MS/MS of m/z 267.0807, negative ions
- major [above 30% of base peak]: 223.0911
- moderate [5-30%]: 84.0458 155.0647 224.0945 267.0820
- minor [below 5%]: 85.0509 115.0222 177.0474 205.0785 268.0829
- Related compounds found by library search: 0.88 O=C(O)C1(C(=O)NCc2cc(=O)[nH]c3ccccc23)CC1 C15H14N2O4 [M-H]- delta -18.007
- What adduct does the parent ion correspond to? [M-H]-
- Exact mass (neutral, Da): 268.0882
- Formula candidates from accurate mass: C12H16N2O3S (-0.7 ppm), C20H12O (-3.1 ppm), C9H17FN2O4S (-5.0 ppm), C12H13FN2O4 (+7.6 ppm); 29 CHNOPSFCl formulas within 10 ppm
- What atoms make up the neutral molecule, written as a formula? C12H16N2O3S
- Identify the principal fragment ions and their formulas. 223.0911 C11H15N2OS-, 155.0647 C7H11N2S-, 84.0458 C4H6NO-
- Which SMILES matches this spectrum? Cc1csc(CCCNC(=O)C2(C(=O)O)CC2)n1
- Instrument: Bruker timsTOF Pro 2
- Which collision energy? 20 eV
- Collision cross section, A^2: 169.7
